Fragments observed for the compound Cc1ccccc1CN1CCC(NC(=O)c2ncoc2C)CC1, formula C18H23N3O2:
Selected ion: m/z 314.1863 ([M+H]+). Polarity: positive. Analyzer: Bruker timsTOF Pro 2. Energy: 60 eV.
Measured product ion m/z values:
mz,intensity,formula
77.039,309,C6H5+
79.055,236,C6H7+
82.066,23,C5H8N+
103.055,216,C8H7+
105.070,999,C8H9+
